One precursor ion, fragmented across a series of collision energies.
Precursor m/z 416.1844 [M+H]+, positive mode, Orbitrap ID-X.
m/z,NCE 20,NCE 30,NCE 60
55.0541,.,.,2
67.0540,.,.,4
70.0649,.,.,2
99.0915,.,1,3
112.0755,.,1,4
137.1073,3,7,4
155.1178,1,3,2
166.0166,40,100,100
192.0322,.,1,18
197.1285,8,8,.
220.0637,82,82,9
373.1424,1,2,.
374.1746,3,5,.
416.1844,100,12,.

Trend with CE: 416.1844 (C21H27ClN5O2+) dominant early, 166.0166 (C7H5ClN3+) dominant late.
formula: C21H26ClN5O2
smiles: C1CN(c2ncc(C#N)cc2Cl)CCC1OCC#CCN1CCN(C(C)=O)CC1
name: 6-(4-{[4-(4-acetylpiperazin-1-yl)but-2-yn-1-yl]oxy}piperidin-1-yl)-5-chloropyridine-3-carbonitrile
